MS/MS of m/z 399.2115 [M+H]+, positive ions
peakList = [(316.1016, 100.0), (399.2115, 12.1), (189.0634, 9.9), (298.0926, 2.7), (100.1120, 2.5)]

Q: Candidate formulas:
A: C18H25F3N6O (+0.1 ppm), C28H27FO (-0.9 ppm), C13H31FN8OS2 (-1.0 ppm), C19H33ClF2O4 (+1.7 ppm), C25H28F2O2 (-3.8 ppm); 40 CHNOPSFCl formulas within 5 ppm
Q: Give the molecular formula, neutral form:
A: C18H25F3N6O
Q: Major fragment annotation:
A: 189.0634 C8H8F3N2+
Q: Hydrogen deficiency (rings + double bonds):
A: 8
Q: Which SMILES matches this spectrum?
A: n12nc(C(=O)N(CCC)CCC)cc1NC(c1cnn(C)c1)CC2C(F)(F)F
Q: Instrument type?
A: Orbitrap ID-X
Q: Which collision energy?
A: NCE 30%
